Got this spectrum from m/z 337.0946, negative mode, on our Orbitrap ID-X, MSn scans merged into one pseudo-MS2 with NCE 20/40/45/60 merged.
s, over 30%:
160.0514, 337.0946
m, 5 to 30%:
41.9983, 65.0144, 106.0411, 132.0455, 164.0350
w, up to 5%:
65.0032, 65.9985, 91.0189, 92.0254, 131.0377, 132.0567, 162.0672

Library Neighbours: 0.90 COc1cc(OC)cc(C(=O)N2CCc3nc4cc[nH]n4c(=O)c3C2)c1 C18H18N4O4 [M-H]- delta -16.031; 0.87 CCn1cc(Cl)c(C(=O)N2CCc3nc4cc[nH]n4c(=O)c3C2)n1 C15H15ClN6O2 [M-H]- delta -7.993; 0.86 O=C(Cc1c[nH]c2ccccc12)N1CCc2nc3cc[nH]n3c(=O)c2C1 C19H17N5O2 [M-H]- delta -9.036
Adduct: [M-H]-
Formula: C17H14N4O4
Fragments: 164.0350 C8H6NO3-, 160.0514 C8H6N3O-, 41.9983 CNO-
Diagnostic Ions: 41.9983 = cyanate
Smiles: O=C(c1ccc2c(c1)OCO2)N1CCc2nc3cc[nH]n3c(=O)c2C1
